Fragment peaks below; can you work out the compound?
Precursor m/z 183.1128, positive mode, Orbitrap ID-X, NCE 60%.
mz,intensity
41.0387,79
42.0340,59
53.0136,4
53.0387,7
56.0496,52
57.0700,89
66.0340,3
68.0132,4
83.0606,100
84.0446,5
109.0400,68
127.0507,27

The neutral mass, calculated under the [M+H]+ assumption, is 183.1128 - 1.0073 = 182.1055 Da.
Only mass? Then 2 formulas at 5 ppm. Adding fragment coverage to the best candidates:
C9H14N2O2 0.0 ppm, 100%
C4H15ClN6 +4.7 ppm, 32%
Peak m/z 127.0507 is consistent with C5H7N2O2+, a subformula of C9H14N2O2 but not of C4H15ClN6.
We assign C9H14N2O2, which fits the MS/MS peaks best (0.0 ppm; RDBE = 4).
Key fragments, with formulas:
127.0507 C5H7N2O2+, loss of butene (C4H8)
109.0400 C5H5N2O+, loss of C4H10O
83.0606 C4H7N2+, loss of C5H8O2
66.0340 C4H4N+, loss of C5H11NO2
57.0700 C4H9+, loss of C5H6N2O2; butyl cation
41.0387 C3H5+, loss of C6H10N2O2
What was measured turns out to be Cc1c(C(=O)O)cnn1CC(C)C, i.e. C9H14N2O2.
